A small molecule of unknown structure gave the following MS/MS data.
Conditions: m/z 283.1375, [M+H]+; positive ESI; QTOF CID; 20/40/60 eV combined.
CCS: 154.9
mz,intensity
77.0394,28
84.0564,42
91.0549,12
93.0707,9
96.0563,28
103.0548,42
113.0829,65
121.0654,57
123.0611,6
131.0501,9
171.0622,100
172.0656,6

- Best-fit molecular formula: C13H16F2N4O
- Which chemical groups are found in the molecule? secondary amine, benzene ring
- Structure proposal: CC(NCc1ncnn1C)c1cccc(OC(F)F)c1
